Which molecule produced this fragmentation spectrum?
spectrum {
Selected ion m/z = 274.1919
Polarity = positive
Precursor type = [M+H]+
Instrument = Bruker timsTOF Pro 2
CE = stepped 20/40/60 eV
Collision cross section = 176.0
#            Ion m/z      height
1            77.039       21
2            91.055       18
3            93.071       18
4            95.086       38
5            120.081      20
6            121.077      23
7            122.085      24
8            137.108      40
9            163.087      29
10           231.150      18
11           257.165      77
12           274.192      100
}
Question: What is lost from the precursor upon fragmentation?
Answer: H3N (ammonia) to 257.165
Question: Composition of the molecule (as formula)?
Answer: C16H23N3O
Question: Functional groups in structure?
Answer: amide, primary amine, pyridine
Question: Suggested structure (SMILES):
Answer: CC(C)c1ccc(NC(=O)C2CC3CC(N)C3C2)cn1
